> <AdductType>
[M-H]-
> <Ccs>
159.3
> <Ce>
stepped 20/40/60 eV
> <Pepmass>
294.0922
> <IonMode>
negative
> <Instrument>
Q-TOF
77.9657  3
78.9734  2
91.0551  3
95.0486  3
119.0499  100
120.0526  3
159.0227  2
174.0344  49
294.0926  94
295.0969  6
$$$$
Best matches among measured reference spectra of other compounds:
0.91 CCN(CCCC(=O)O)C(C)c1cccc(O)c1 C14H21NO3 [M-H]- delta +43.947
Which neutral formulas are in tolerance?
C13H17N3O3S (+1.4 ppm), C12H20Cl2FN3 (-8.0 ppm), C7H17ClF3N5O2 (-9.5 ppm); 35 CHNOPSFCl formulas within 10 ppm
What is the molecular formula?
C13H17N3O3S
Which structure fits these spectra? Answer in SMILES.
Cc1nc(S(=O)(=O)NC(C)c2cccc(O)c2)cn1C
Compound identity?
N-[(1R)-1-(3-hydroxyphenyl)ethyl]-1,2-dimethyl-1H-imidazole-4-sulfonamide
